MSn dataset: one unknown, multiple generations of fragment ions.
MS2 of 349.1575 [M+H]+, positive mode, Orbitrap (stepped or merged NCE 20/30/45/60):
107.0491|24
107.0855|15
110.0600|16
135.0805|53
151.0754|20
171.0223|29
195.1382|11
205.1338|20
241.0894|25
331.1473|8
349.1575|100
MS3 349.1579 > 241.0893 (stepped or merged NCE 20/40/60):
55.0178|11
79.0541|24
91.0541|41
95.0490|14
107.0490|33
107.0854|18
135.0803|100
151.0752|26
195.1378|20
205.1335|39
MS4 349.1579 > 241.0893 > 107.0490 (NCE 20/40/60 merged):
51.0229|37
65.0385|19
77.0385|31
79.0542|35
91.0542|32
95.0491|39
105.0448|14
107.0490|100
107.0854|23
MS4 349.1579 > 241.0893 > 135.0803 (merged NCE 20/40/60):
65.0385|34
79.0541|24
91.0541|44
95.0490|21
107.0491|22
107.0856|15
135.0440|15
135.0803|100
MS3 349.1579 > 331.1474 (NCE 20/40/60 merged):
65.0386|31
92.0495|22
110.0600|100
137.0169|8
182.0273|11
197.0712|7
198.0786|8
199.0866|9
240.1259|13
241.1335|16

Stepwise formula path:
C18H25N2O3S+ -(C6H8N2)-> C12H17O3S+ -(C3H6O2S)-> C9H11O+
C18H25N2O3S+ -(H2O)-> C18H23N2O2S+
Neutral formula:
C18H24N2O3S
Any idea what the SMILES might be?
CCCOc1ccc(S(=O)(=O)NCc2ccccn2)cc1C(C)C
